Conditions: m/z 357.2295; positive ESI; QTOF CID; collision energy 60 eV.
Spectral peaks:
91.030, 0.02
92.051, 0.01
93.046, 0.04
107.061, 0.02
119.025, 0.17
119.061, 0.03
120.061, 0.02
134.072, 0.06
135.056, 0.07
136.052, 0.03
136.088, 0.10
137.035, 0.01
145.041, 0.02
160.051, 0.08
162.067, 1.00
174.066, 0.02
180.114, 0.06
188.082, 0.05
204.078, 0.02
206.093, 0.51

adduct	[M+H]+
formula	C20H28N4O2
smiles	O=C(Nc1ccc(N2CCOCC2)nc1)NC12CC3CC(CC(C3)C1)C2
name	1-(adamantan-1-yl)-3-[6-(morpholin-4-yl)pyridin-3-yl]urea
